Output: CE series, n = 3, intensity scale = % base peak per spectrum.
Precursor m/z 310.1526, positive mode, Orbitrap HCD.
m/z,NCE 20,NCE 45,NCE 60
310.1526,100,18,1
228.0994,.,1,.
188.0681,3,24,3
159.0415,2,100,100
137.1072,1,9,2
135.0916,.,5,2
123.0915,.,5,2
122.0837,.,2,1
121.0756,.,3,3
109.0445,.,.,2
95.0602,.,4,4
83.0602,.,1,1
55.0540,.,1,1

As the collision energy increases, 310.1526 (C16H19F3N3+) gives way to 159.0415 (C8H6F3+) as the dominant ion.
ADDUCT: [M+H]+
FRAGMENTS: 188.0681 C9H9F3N+; 159.0415 C8H6F3+
FORMULA: C16H18F3N3
SMILES: Cc1cnn(CC2CN(Cc3ccc(C(F)(F)F)cc3)C2)c1
NAME: 4-methyl-1-[(1-{[4-(trifluoromethyl)phenyl]methyl}azetidin-3-yl)methyl]-1H-pyrazole
